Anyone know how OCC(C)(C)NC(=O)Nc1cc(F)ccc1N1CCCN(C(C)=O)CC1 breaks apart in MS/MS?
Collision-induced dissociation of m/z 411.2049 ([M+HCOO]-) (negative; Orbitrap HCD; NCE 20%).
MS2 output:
strong (>30%): 114.056 365.199
medium (5-30%): 250.136 44.998
